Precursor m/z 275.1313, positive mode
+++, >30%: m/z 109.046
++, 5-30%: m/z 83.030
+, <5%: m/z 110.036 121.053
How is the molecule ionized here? [M+H]+. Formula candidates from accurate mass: C14H15FN4O (+3.8 ppm), C8H17F3N4O3 (-4.6 ppm), C15H24Cl2 (-5.4 ppm), C9H15F5N4 (+8.5 ppm); 20 CHNOPSFCl formulas within 10 ppm. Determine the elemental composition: C14H15FN4O. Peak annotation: 109.046 C7H6F+. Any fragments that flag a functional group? 109.046 = fluorobenzyl. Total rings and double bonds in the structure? 9. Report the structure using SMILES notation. Cc1n[nH]nc1C(=O)N(Cc1ccccc1F)C1CC1. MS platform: Bruker timsTOF Pro 2. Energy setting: 40 eV.
